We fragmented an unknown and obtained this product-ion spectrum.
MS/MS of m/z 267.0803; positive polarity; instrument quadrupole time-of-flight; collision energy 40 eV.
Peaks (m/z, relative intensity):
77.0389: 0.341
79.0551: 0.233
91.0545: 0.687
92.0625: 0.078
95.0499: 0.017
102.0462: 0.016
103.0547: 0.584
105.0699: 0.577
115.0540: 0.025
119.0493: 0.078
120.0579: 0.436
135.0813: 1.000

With [M+H]+ as the ion type, we get M = 267.0803 - 1.0073 = 266.0730.
Elemental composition C12H14N2O3S (+1.9 ppm, RDBE 7), picked from 31 formulas within 10 ppm.
Peak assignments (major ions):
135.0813 C9H11O+, loss of C3H4N2O2S
120.0579 C8H8O+, loss of C4H7N2O2S
105.0699 C8H9+, loss of C4H6N2O3S
103.0547 C8H7+, loss of C4H8N2O3S
91.0545 C7H7+, loss of C5H8N2O3S
Here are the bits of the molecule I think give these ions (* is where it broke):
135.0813 *c1cc(OC)c(C)cc1C
105.0699 *c1cc(*)c(C)cc1C
103.0547 *c1cc(*)c(C)cc1C
Structure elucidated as COc1cc(S(=O)(=O)n2cccn2)c(C)cc1C; its formula is C12H14N2O3S.
